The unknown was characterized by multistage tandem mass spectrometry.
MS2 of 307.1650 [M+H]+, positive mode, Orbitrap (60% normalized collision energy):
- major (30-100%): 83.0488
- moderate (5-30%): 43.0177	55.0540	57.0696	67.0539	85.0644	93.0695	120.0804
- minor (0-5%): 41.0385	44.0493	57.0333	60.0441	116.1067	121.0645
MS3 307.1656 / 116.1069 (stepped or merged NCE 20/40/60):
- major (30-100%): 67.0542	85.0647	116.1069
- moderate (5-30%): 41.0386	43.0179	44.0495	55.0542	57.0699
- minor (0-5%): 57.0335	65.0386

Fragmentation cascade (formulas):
C16H23N2O4+, minus C10H9NO3 gives C6H14NO+
What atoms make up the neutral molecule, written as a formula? C16H22N2O4
Annotated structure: Cc1cccc(C(NC(=O)N(C)C2CCOCC2)C(=O)O)c1
